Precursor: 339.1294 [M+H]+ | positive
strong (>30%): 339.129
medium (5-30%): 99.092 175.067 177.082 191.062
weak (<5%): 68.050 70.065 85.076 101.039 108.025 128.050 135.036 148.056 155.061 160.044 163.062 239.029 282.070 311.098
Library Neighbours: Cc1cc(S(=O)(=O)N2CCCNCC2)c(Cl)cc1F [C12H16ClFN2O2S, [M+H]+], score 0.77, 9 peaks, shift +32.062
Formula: C15H19FN4O2S
Fragments: 239.029 C10H8FN2O2S+, 177.082 C10H10FN2+, 175.067 C10H8FN2+, 99.092 C5H11N2+, 70.065 C4H8N+
Smiles: c1c(S(=O)(=O)N2CCCNCC2)ccc(-n2cc(C)cn2)c1F
Instrument: Bruker timsTOF Pro 2
Collision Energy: 20/40/60 eV combined
Ccs: 183.1
